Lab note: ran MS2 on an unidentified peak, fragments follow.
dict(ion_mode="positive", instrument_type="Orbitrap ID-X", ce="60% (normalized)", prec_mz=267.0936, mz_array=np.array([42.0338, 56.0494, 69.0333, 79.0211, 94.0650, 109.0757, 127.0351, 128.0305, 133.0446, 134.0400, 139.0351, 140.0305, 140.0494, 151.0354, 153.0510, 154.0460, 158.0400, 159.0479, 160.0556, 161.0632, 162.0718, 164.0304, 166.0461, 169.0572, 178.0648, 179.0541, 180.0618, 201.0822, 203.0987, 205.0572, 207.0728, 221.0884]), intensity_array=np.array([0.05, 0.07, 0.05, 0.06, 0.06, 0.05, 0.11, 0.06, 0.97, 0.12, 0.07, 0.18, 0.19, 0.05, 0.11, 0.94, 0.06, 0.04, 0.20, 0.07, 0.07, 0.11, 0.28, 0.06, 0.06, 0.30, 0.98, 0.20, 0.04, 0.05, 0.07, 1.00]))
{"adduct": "[M+H]+", "neutral_mass": "266.0867", "precursor_ion": "C13H13F2N2O2+", "fragments": "221.0884 C12H11F2N2+; 207.0728 C11H9F2N2+; 205.0572 C11H7F2N2+; 201.0822 C12H10FN2+; 109.0757 C6H9N2+; 94.0650 C6H8N+", "neutral_losses": "CH2O2 (formic acid (or H2O + CO)) to 221.0884, C2H4O2 (acetic acid) to 207.0728", "formula": "C13H12F2N2O2", "rdbe": "8", "groups": "carboxylic acid; benzene ring; pyrazole; aryl fluoride", "smiles": "Cc1nn(-c2ccc(F)cc2F)c(C)c1CC(=O)O"}
